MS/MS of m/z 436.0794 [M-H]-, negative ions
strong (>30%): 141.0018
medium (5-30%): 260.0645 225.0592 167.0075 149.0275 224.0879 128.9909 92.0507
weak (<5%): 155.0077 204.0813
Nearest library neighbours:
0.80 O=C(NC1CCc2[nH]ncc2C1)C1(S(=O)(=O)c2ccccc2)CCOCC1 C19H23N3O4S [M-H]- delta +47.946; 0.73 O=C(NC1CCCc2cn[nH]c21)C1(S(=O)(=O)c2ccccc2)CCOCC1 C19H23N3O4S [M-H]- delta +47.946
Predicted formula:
C21H21ClFNO4S
Ion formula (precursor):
C21H20ClFNO4S-
What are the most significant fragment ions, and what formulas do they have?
260.0645 C15H12ClFN-, 225.0592 C11H13O3S-, 167.0075 C9H5ClF-, 155.0077 C8H5ClF-, 149.0275 C5H9O3S-, 141.0018 C6H5O2S-, 128.9909 C6H3ClF-, 92.0507 C6H6N-
Give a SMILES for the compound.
c1c(C2CC2NC(=O)C2(S(=O)(=O)c3ccccc3)CCOCC2)ccc(Cl)c1F
Identified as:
4-(benzenesulfonyl)-N-[(1R,2S)-2-(4-chloro-3-fluorophenyl)cyclopropyl]oxane-4-carboxamide
MS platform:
Bruker timsTOF Pro 2
Collision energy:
40 eV
CCS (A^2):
197.4
